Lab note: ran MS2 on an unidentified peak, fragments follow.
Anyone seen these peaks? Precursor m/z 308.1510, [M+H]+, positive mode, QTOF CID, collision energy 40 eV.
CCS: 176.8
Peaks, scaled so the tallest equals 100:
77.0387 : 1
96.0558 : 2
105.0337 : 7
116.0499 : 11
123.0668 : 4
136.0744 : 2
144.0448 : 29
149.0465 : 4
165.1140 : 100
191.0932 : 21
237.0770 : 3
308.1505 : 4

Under [M+H]+, neutral M equals 308.1510 - 1.0073 = 307.1437 Da.
10 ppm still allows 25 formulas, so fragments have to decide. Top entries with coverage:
C17H17N5O +1.3 ppm, 100%
C14H18FN5O2 -2.4 ppm, 99%
C15H22N3O2P -4.0 ppm, 97%
C16H21NO5 +5.7 ppm, 97%
C14H21N5OS -9.6 ppm, 99%
Highest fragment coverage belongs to C17H17N5O, which deviates by +1.3 ppm and has RDBE 12.
Diagnostic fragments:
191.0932 C9H11N4O+, loss of C8H7N
165.1140 C8H13N4+, loss of C9H5NO
144.0448 C9H6NO+, loss of C8H12N4
116.0499 C8H6N+, loss of C9H12N4O
105.0337 C7H5O+, loss of C10H13N5; benzoyl
Interpreted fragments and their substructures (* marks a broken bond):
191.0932 *C(=O)Nc1cncnc1N1CCCC1
165.1140 *Nc1cncnc1N1CCCC1
144.0448 *C(=O)c1cccc2cc[nH]c12
116.0499 *c1cccc2cc[nH]c12
Output: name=N-[4-(pyrrolidin-1-yl)pyrimidin-5-yl]-1H-indole-7-carboxamide; formula=C17H17N5O; smiles=O=C(Nc1cncnc1N1CCCC1)c1cccc2cc[nH]c12
